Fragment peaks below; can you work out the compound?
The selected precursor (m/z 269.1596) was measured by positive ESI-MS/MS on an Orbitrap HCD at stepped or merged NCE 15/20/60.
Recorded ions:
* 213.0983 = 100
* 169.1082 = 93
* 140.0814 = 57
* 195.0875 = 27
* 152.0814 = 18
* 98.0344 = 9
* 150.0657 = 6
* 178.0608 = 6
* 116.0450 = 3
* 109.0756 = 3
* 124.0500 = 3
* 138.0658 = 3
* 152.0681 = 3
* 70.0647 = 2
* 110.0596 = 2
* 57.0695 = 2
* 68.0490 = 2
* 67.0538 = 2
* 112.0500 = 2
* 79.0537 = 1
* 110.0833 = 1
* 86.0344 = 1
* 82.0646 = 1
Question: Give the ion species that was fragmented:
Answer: [M+H]+
Question: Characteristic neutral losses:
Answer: C4H8 (butene) to 213.0983; C5H8O2 (C5H8O2 (Boc group as isobutene + CO2)) to 169.1082
Question: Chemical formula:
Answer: C12H20N4O3
Question: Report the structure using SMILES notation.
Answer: CC(C)(C)OC(=O)N1CCCC(c2n[nH]c(=O)[nH]2)C1
